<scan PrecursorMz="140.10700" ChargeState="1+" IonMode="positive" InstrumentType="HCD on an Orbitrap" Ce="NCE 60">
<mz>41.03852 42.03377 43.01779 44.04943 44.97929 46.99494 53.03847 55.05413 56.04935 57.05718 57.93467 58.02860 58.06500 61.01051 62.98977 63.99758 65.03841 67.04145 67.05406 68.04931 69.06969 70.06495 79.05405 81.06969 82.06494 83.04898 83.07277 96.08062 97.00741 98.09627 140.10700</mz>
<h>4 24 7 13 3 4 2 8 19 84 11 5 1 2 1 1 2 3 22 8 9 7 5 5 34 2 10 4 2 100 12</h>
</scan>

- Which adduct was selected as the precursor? [M+H]+
- Formula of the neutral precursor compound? C8H13NO
- Predicted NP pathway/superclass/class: Alkaloids > Lysine alkaloids
- Elucidated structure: CN1C2CCC1CC(=O)C2
- Chemical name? (1R,5S)-8-methyl-8-azabicyclo[3.2.1]octan-3-one
